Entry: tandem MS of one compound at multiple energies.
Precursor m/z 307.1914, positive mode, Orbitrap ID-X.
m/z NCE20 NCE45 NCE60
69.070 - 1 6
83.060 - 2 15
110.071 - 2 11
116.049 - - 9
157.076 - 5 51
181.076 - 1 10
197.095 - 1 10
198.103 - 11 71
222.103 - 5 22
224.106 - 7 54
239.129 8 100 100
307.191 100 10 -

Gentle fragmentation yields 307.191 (C19H23N4+) as the main ion, while stronger fragmentation makes 239.129 (C14H15N4+) the main ion.
1. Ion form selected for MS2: [M+H]+
2. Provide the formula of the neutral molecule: C19H22N4
3. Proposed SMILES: Cc1cc(NC2CCCC2)n2nc(C)c(-c3ccccc3)c2n1
